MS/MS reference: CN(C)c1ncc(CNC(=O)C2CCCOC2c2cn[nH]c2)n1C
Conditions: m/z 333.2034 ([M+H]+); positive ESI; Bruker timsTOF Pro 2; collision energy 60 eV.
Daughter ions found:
138.103 100 C7H12N3+
124.088 42 C6H10N3+
95.061 38 C5H7N2+
139.101 23 C6H11N4+
96.066 21
94.053 20 C5H6N2+
181.109 15 C8H13N4O+
111.080 13
126.103 13 C6H12N3+
166.086 13
110.084 11 C6H10N2+
110.072 9 C5H8N3+
83.061 9 C4H7N2+
108.056 9 C5H6N3+
123.079 9
112.087 8 C5H10N3+
CCS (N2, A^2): 174.2
